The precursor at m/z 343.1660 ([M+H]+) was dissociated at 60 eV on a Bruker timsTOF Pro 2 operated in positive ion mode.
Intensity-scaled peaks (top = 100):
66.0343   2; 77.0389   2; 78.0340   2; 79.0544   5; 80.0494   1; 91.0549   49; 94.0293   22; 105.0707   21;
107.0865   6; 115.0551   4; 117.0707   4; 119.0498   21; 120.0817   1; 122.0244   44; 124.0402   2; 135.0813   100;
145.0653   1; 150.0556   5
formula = C19H22N2O4
smiles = C(C(=O)OC)C(NC(=O)c1cccnc1OCC)c1ccc(C)cc1
